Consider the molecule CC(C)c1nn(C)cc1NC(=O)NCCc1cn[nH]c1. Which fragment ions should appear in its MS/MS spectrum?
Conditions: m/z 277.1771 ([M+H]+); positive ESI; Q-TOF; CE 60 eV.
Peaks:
69.0458 5
80.0493 8
81.0447 27
82.0526 12
94.0664 4
95.0607 52
96.0563 12
97.0398 10
98.0704 4
107.0254 12
107.0608 6
108.0563 7
109.0761 10
123.0435 3
124.0514 100
124.0876 11
136.0506 8
150.0671 14
166.0989 4
Collision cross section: 169.0
